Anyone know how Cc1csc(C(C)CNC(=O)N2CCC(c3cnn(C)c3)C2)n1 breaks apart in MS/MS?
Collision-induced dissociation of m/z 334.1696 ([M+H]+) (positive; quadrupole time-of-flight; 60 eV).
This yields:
73.0114 9
93.0583 3
94.0659 6
95.0614 11
100.0222 3
108.0815 3
112.0221 26
123.0926 7
126.0378 40
127.0455 40
133.0768 3
135.0924 8
140.0533 100
183.0590 9
CCS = 181.5
